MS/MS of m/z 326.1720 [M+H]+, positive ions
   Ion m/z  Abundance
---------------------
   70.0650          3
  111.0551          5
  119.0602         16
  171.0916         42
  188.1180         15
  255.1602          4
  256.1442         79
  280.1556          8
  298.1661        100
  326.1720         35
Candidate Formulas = C16H19N7O (-1.2 ppm), C18H22F3NO (-1.9 ppm), C14H28ClNO5 (-2.7 ppm), C13H28FN3OS2 (-3.3 ppm); 16 CHNOPSFCl formulas within 5 ppm
Formula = C16H19N7O
Groups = amide, benzene ring, pyrrolidine, imidazole
Smiles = O=C(CCCn1cnnn1)N1CCCC1c1nc2ccccc2[nH]1
Instrument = Orbitrap ID-X
Collision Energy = NCE 20%
